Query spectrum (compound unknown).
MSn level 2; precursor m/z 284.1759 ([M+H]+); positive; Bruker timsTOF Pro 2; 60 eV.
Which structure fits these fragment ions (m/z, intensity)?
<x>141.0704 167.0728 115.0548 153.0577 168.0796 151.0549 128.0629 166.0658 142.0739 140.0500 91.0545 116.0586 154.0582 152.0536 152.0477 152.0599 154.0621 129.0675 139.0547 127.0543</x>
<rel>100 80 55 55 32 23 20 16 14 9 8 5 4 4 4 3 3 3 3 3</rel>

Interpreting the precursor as [M+H]+ gives M = 284.1759 - 1.0073, i.e. 283.1686 Da.
Mass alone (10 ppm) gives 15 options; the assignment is C17H21N3O, error +0.6 ppm, RDBE 9.
Diagnostic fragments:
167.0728 C12H9N+, loss of C5H13N2O
166.0658 C12H8N+, loss of C5H14N2O
153.0577 C11H7N+, loss of C6H15N2O
151.0549 C12H7+, loss of C5H15N3O
Answer: C17H21N3O, Cc1nc(-c2ccccc2)ccc1C(=O)NC(C)(C)CN
